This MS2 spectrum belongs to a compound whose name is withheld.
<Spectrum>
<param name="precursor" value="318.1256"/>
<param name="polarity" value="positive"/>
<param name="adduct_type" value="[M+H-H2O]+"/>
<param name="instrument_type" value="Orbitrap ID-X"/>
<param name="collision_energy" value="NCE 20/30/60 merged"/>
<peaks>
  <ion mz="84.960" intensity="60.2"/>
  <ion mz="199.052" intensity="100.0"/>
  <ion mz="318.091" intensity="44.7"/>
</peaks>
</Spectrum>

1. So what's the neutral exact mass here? 335.1288
2. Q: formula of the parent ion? C18H21ClNO2+
3. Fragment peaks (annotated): 199.052 C10H12ClO2+
4. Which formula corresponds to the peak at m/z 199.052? C10H12ClO2+
5. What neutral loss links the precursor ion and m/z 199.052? C8H9N
6. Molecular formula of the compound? C18H22ClNO3
7. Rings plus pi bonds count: 8
8. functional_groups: alcohol, methoxy, secondary amine, benzene ring, aryl chloride
9. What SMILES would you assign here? c1(C(O)CNCc2cc(Cl)cc(OC)c2OCC)ccccc1
